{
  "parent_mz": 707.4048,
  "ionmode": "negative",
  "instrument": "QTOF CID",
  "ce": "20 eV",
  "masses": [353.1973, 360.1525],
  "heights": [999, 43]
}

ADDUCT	[2M-H]-
FORMULA	C20H26N4O2
